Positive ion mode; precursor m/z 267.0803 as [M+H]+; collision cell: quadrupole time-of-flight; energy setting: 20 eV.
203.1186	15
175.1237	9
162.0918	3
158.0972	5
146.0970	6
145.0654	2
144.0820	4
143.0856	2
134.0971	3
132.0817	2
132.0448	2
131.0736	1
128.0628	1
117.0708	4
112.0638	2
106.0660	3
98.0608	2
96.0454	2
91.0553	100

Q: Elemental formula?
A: C12H14N2O3S
Q: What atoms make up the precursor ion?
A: C12H15N2O3S+
Q: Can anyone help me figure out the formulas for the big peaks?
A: 91.0553 C7H7+
Q: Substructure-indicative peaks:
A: 91.0553 = benzyl/tropylium
Q: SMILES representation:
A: o1nc(C)c(C)c1NS(=O)(=O)Cc1ccccc1
